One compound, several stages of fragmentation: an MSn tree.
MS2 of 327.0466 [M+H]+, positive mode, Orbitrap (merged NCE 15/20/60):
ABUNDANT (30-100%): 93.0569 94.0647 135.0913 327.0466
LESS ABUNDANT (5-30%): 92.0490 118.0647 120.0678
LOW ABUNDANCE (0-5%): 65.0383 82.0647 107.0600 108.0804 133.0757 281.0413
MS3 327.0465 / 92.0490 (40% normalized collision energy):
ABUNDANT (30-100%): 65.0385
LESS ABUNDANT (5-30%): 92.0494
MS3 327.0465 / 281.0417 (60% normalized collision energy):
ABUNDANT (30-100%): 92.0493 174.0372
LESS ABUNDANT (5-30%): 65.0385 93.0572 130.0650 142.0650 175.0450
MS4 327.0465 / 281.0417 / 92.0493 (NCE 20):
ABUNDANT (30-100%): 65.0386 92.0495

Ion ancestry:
C13H15N2O4S2+, minus C7H9NO4S2 gives C6H6N+
C13H15N2O4S2+, minus CH2O2 gives C12H13N2O2S2+, minus C6H7NO2S2 gives C6H6N+
Q: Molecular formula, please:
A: C13H14N2O4S2
Q: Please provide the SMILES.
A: CC(C(=O)O)N(Cc1cccnc1)S(=O)(=O)c1ccsc1
